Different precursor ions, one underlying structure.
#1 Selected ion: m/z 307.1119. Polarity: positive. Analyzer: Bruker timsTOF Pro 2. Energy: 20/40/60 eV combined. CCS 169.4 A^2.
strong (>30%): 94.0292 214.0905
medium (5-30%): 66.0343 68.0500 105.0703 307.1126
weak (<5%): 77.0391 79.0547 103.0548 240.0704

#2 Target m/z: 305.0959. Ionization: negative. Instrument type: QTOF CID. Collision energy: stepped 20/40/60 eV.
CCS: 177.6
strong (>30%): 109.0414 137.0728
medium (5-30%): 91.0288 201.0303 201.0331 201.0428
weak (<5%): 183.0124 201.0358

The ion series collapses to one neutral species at 306.1046 from 307.1119 as [M+H]+, 306.1032 from 305.0959 as [M-H]-.
Question: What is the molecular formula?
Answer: C15H18N2O3S
Question: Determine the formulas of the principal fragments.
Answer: from the [M+H]+ precursor, 214.0905 C10H16NO2S+; 105.0703 C8H9+; 94.0292 C5H4NO+; 68.0500 C4H6N+; 66.0343 C4H4N+
Question: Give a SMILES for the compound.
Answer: O=C(NCCS(=O)(=O)CCc1ccccc1)c1ccc[nH]1
